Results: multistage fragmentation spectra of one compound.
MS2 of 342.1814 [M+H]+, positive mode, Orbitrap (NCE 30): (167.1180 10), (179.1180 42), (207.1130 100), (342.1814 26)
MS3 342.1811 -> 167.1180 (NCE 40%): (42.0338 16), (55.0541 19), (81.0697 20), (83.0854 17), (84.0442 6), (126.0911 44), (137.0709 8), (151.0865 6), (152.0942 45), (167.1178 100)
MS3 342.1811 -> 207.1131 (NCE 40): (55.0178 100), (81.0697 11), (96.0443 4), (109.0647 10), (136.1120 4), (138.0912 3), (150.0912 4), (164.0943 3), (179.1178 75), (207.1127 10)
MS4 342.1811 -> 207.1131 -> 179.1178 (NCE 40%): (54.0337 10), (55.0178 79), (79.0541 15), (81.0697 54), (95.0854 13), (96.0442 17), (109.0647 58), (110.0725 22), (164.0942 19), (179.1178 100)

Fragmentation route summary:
C19H24N3O3+ -(C10H9NO2)-> C9H15N2O+
C19H24N3O3+ -(C8H9NO)-> C11H15N2O2+ -(CO)-> C10H15N2O+
What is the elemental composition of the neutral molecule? C19H23N3O3
Structure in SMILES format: CC(=O)c1cccc(NC(=O)Cn2c(C)nc(C(C)(C)C)cc2=O)c1
